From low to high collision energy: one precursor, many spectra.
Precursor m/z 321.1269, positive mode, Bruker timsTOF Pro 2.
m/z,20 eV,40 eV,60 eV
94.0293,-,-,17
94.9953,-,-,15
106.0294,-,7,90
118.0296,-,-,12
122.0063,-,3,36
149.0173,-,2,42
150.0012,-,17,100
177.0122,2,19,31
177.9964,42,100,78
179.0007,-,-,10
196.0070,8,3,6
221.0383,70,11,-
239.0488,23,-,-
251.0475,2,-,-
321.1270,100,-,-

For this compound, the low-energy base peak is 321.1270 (C16H21N2O3S+) and the high-energy base peak is 150.0012 (C7H4NOS+).
What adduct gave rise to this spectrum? [M+H]+
Top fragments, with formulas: 239.0488 C10H11N2O3S+; 221.0383 C10H9N2O2S+; 177.9964 C8H4NO2S+; 177.0122 C8H5N2OS+; 150.0012 C7H4NOS+; 149.0173 C7H5N2S+; 122.0063 C6H4NS+; 106.0294 C6H4NO+
Which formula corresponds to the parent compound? C16H20N2O3S
Report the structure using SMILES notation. CC(C)CC1COCCN1C(=O)c1csc(-c2ccoc2)n1
